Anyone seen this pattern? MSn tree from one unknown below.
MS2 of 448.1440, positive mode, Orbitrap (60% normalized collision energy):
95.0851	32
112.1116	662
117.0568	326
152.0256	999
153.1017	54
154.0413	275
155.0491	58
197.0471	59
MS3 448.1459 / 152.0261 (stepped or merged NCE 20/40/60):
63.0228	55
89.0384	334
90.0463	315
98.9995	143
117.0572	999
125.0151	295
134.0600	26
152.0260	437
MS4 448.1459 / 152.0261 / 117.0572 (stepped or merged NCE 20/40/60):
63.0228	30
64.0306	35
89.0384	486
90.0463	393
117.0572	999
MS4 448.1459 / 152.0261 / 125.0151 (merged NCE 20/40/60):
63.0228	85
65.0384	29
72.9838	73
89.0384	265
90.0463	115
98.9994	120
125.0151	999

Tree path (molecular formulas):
C22H27ClN3O3S+, minus C14H20N2O3S gives C8H7ClN+, minus Cl gives C8H7N+
C22H27ClN3O3S+, minus C14H20N2O3S gives C8H7ClN+, minus CHN gives C7H6Cl+
{"adduct": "[M+H]+", "formula": "C22H26ClN3O3S", "class": "Sulfanilides", "smiles": "Cc1cc(Cl)ccc1N(CC(=O)NN=C1CCCCCC1)S(=O)(=O)c1ccccc1", "name": "N-(4-chloro-2-methylphenyl)-N-[2-(2-cycloheptylidenehydrazino)-2-oxoethyl]benzenesulfonamide"}
